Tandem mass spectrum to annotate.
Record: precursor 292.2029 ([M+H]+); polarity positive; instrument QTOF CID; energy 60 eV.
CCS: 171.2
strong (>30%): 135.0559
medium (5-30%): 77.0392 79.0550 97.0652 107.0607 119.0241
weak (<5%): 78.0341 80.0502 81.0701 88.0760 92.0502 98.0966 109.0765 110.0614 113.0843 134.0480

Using [M+H]+, the arithmetic 292.2029 - 1.0073 gives 291.1956 Da for M.
Within 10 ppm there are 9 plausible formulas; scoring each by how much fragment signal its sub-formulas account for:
C13H26FN3O3 -0.7 ppm, 17%
C16H25N3O2 +3.3 ppm, 100%
C11H26ClN7 +6.2 ppm, 63%
C9H22FN9O +8.5 ppm, 28%
m/z 113.0843 cannot arise from C11H26ClN7, but from C16H25N3O2 it is readily C6H11NO+.
C16H25N3O2 (+3.3 ppm, RDBE 6) gives the best fit to the product ions.
Sub-formulas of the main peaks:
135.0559 C7H7N2O+, loss of C9H19NO
134.0480 C7H6N2O+, loss of C9H20NO
119.0241 C6H3N2O+, loss of C10H23NO
113.0843 C6H11NO+, loss of C10H15N2O
107.0607 C6H7N2+, loss of C10H19NO2
97.0652 C6H9O+, loss of C10H17N3O
81.0701 C6H9+, loss of C10H17N3O2
79.0550 C6H7+, loss of C10H19N3O2
77.0392 C6H5+, loss of C10H21N3O2
Final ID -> CCCN(CC1CCCCO1)C(=O)Nc1ccncc1C | C16H25N3O2
